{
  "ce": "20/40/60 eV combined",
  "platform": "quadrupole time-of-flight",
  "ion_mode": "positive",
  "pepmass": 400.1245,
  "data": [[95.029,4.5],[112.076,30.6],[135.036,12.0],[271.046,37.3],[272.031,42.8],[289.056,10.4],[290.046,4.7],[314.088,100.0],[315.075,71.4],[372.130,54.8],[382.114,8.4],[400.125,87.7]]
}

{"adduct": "[M+H]+", "formula": "C19H18FN5O2S", "smiles": "CC1(C)C(=O)NCCN1C(=O)c1nc(-c2cccs2)n(-c2ccc(F)cc2)n1", "name": "4-[1-(4-fluorophenyl)-5-(thiophen-2-yl)-1H-1,2,4-triazole-3-carbonyl]-3,3-dimethylpiperazin-2-one"}
